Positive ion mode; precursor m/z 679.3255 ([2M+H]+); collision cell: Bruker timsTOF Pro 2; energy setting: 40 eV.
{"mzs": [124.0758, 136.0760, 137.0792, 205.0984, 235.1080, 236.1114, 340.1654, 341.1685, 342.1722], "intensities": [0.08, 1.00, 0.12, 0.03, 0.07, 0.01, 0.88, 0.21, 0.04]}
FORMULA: C19H21N3O3
FRAGMENTS: 340.1654 C19H22N3O3+; 235.1080 C12H15N2O3+; 205.0984 C11H13N2O2+; 136.0760 C8H10NO+; 124.0758 C7H10NO+
SMILES: O=C1CC(C(=O)NCc2c(C)cc(C)[nH]c2=O)CN1c1ccccc1
NAME: N-[(4,6-dimethyl-2-oxo-1,2-dihydropyridin-3-yl)methyl]-5-oxo-1-phenylpyrrolidine-3-carboxamide
